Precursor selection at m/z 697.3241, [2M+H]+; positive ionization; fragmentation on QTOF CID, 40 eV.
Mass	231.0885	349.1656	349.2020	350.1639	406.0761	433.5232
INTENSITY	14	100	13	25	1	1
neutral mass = 348.1586
formula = C20H20N4O2
fragments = 349.1656 C20H21N4O2+, 231.0885 C11H11N4O2+
smiles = n1(-c2cnn(C)c2)cc(C(=O)NC2CC2c2ccc(C)cc2)ccc1=O
